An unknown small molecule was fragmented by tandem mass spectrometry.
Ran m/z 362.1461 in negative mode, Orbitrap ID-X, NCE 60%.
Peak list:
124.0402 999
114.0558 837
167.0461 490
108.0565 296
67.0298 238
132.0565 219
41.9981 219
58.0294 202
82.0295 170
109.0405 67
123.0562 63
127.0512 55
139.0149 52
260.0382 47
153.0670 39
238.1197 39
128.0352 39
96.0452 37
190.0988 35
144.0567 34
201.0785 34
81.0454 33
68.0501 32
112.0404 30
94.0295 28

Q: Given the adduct [M-H]-, what is the neutral mass? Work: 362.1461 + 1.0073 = 363.1534 Da.
At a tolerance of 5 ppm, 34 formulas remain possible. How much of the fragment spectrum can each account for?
C14H23F2N5O2S -1.9 ppm, 99%
C16H21N5O5 -2.5 ppm, 99%
C14H20F3N5O3 +4.3 ppm, 99%
Parsimony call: C16H21N5O5 (-2.5 ppm, RDBE 9) beats C14H20F3N5O3, which covers the fragments equally but needs more heteroatom kinds.
Explained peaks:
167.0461 C7H7N2O3-, loss of C9H13N3O2
124.0402 C6H6NO2-, loss of C10H14N4O3
114.0558 C5H8NO2-, loss of C11H12N4O3
108.0565 C5H6N3-, loss of C11H14N2O5
67.0298 C3H3N2-, loss of C13H17N3O5
Parts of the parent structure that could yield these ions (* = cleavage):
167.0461 *C(=O)C(*)NC(=O)C1CCC(=O)N1
124.0402 *C(=O)C1CCCN1C(*)=O
114.0558 *N1CCCC1C(=O)O
108.0565 *NC(*)Cc1cnc[nH]1
Molecule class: Polypeptides
This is Pglu-his-pro (C16H21N5O5): O=C1CCC(C(=O)NC(Cc2cnc[nH]2)C(=O)N2CCCC2C(=O)O)N1
